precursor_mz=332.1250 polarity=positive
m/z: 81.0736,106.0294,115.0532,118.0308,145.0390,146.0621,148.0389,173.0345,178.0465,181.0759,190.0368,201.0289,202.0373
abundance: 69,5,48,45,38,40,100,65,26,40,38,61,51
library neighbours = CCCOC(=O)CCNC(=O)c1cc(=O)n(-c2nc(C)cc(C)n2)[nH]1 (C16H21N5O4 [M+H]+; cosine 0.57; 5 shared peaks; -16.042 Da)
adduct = [M+H]+
formula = C16H17N3O5
groups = ester, amide, methoxy, benzene ring
smiles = c1(OCc2noc(C3(C(N)=O)CCC3)n2)cccc(C(=O)OC)c1
instrument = Bruker timsTOF Pro 2
collision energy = 60 eV
ccs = 180.7
